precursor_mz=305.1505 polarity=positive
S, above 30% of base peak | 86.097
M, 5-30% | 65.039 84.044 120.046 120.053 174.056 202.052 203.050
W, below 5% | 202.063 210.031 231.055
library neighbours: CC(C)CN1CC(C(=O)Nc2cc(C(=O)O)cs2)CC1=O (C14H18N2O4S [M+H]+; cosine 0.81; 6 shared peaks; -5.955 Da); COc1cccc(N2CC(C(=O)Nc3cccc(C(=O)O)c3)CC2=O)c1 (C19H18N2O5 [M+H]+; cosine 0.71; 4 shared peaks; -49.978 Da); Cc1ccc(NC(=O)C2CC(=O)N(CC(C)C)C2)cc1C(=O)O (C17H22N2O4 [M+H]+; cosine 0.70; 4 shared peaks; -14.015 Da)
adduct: [M+H]+
formula: C16H20N2O4
fragments: 202.052 C11H8NO3+, 174.056 C10H8NO2+, 120.046 C7H6NO+, 86.097 C5H12N+, 84.044 C4H6NO+, 65.039 C5H5+
rdbe: 8
smiles: C(=O)(Nc1cccc(C(=O)O)c1)C1CC(=O)N(CC(C)C)C1
instrument: Bruker timsTOF Pro 2
collision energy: 40 eV
ccs: 197.3
